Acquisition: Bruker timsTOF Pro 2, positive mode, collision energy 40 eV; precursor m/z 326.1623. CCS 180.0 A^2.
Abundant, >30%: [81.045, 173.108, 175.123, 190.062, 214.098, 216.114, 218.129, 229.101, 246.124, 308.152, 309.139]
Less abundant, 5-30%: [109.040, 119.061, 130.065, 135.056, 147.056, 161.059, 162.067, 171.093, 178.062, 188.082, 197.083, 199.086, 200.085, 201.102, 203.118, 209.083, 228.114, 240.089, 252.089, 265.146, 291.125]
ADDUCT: [M+H]+
FORMULA: C17H19N5O2
NAME: N-[5-carbamoyl-2-(piperidin-1-yl)phenyl]pyrimidine-4-carboxamide
SMILES: n1cnccc1C(=O)Nc1cc(C(N)=O)ccc1N1CCCCC1
